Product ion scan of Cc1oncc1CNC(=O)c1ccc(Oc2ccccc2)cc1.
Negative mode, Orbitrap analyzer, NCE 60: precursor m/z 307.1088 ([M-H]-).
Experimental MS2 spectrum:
strong (>30%): 41.9980 82.0291
medium (5-30%): 40.0187
weak (<5%): 41.0027 52.0187 93.0339
